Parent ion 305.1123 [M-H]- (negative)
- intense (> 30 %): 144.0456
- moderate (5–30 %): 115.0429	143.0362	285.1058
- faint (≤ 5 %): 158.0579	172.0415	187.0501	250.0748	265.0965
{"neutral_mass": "306.1180", "formula": "C16H16F2N2O2", "fragments": "285.1058 C16H14FN2O2-; 250.0748 C15H10N2O2-; 172.0415 C10H6NO2-; 144.0456 C9H6NO-; 115.0429 C8H5N-", "rdbe": "9", "name": "3-(5,5-difluoro-2-methylpiperidine-1-carbonyl)-1,2-dihydroisoquinolin-1-one", "smiles": "CC1CCC(F)(F)CN1C(=O)c1cc2ccccc2c(=O)[nH]1", "instrument": "Bruker timsTOF Pro 2", "collision_energy": "40 eV", "ccs": "246.0"}
